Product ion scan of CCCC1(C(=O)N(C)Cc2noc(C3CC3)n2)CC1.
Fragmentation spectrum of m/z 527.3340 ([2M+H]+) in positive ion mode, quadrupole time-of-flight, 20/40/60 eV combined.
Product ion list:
large [above 30% of base peak] at m/z 111.081 264.171.
medium [5-30%] at m/z 83.086.
small [below 5%] at m/z 196.146.
